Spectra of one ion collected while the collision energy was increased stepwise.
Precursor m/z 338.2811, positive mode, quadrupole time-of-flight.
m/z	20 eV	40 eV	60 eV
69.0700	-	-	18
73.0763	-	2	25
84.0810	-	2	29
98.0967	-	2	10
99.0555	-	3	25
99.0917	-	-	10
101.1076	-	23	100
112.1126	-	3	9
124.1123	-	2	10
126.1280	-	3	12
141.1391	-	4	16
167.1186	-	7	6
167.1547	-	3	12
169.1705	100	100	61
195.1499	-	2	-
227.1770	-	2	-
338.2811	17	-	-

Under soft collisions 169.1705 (C10H21N2+) leads; under hard collisions 101.1076 (C5H13N2+) leads.
{"adduct": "[M+H]+", "fragments": "169.1705 C10H21N2+, 167.1547 C10H19N2+, 141.1391 C8H17N2+, 126.1280 C8H16N+, 124.1123 C8H14N+, 101.1076 C5H13N2+, 99.0555 C4H7N2O+, 98.0967 C6H12N+", "formula": "C19H35N3O2", "smiles": "CC1CC(CCNC(=O)N2CCCN(C3CCCC3)CC2)CCO1"}
